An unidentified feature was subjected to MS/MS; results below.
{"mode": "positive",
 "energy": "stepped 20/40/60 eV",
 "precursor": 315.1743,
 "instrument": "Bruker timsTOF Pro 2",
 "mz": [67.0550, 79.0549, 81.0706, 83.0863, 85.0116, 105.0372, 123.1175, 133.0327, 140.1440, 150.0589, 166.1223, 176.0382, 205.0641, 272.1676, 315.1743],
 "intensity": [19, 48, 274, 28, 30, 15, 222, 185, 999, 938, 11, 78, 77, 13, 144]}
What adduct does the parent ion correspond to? [M+H]+
From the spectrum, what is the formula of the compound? C15H26N2O3S
Groups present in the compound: sulfone, urea
Identify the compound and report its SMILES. C1C(NC(=O)NCC2CCCS2(=O)=O)C1C1CCCCC1
Identify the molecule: 3-(2-cyclohexylcyclopropyl)-1-[(1,1-dioxo-1lambda6-thiolan-2-yl)methyl]urea
